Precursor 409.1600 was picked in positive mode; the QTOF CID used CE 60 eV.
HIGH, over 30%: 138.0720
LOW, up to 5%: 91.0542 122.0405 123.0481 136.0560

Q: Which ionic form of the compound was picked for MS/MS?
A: [M+H]+
Q: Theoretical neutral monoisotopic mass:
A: 408.1519
Q: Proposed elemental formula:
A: C20H25FN2O4S
Q: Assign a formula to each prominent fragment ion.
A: 138.0720 C8H9FN+
Q: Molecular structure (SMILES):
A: CCOc1ccc(OCC)c(S(=O)(=O)N2CCN(c3ccc(F)cc3)CC2)c1
